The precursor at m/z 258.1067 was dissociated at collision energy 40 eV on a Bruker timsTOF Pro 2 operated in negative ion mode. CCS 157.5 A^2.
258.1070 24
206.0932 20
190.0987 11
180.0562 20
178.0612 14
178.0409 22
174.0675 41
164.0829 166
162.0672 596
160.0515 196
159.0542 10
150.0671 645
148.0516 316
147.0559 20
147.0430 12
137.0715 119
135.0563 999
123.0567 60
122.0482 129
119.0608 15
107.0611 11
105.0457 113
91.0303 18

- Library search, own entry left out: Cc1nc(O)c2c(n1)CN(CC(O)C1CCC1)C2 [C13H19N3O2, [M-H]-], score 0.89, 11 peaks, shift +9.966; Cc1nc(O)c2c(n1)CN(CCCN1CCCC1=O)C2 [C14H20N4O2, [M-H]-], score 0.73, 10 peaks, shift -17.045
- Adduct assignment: [M-H]-
- From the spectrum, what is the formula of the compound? C11H15F2N3O2
- Precursor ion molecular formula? C11H14F2N3O2-
- For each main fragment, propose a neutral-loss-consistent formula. 164.0829 C8H10N3O-, 162.0672 C8H8N3O-, 150.0671 C7H8N3O-, 148.0516 C7H6N3O-, 135.0563 C7H7N2O-
- What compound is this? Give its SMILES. c1(O)nc(C)nc2c1CN(CC(C)(O)C(F)F)C2
